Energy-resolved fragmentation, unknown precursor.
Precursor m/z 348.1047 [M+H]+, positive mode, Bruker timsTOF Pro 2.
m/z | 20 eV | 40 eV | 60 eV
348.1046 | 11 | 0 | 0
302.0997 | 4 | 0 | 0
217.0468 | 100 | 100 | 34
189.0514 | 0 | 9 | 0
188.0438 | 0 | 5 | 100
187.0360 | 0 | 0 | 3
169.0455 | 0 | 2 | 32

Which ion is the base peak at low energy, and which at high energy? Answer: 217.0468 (C13H7F2O+) and 188.0438 (C12H6F2+), respectively.
1. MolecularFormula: C18H15F2NO4
2. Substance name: 4-{3,4'-difluoro-[1,1'-biphenyl]-4-carbonyl}morpholine-2-carboxylic acid
3. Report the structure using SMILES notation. O=C(O)C1CN(C(=O)c2ccc(-c3ccc(F)cc3)cc2F)CCO1
